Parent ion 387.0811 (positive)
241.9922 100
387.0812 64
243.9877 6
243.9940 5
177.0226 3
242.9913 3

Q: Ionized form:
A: [M+Na]+
Q: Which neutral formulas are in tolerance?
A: C10H22Cl2N4O6 (+0.7 ppm), C17H20N2O3S2 (+0.9 ppm), C15H21ClO8 (-1.7 ppm), C16H22ClFO4S (+2.0 ppm), C16H17ClN4O4 (-5.4 ppm); 136 CHNOPSFCl formulas within 10 ppm
Q: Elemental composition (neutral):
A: C17H20N2O3S2
Q: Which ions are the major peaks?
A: 243.9877 C12H6NOS2+, 241.9922 C7H9NNaO3S2+
Q: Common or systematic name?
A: N-({5-[(7-ethyl-2,3-dihydro-1H-indol-1-yl)sulfonyl]thiophen-2-yl}methyl)acetamide
Q: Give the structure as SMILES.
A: CCc1cccc2c1N(S(=O)(=O)c1ccc(CNC(C)=O)s1)CC2
Q: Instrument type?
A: Bruker timsTOF Pro 2
Q: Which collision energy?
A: 20 eV
Q: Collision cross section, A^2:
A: 183.2
